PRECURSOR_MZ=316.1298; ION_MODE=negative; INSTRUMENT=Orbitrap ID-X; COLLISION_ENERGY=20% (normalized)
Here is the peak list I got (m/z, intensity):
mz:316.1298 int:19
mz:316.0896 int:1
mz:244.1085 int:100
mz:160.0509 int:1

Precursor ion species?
[M-H]-
Give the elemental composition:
C16H19N3O4
Suggested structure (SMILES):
O=C(O)CCN(CC1CCCO1)C(=O)c1ccc2[nH]ncc2c1
